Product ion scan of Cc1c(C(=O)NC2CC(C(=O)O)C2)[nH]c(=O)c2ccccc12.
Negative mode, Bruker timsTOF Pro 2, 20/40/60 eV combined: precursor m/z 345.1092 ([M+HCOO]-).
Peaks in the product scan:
140.0360;2
158.0618;48
227.0809;3
255.1135;4
299.1027;100
300.1133;4
CCS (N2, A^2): 179.0
